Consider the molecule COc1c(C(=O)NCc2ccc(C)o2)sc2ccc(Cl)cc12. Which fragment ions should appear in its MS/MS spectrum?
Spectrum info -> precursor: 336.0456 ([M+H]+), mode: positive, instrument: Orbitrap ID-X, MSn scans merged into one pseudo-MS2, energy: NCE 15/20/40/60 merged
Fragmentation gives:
41.0386 6 C3H5+
43.0178 29 C2H3O+
67.0541 6 C5H7+
68.9792 12
95.0488 80 C6H7O+
118.9948 26
122.9994 9
134.0183 7 C8H6S+
153.9637 74 C7H3ClS+
199.9693 5
209.9537 30 C9H3ClO2S+
224.9772 100 C10H6ClO2S+
227.9643 35
242.0038 20 C10H9ClNO2S+
254.0040 4 C11H9ClNO2S+
